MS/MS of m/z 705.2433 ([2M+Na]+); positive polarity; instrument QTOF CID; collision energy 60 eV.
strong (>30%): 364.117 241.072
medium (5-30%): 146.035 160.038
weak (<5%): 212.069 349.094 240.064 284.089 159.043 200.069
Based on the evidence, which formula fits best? C19H19NO5. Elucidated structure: COc1ccccc1OCC(=O)N(Cc1ccco1)Cc1ccco1.
